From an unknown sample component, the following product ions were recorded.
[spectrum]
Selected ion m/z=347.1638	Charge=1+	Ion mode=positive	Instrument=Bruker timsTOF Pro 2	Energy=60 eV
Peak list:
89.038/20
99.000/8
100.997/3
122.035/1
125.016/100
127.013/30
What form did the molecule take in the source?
[M+H]+
Write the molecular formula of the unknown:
C18H23ClN4O
Report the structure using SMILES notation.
Clc1ccc(Cn2cc(NC(=O)N(CC)CCC3CC3)cn2)cc1
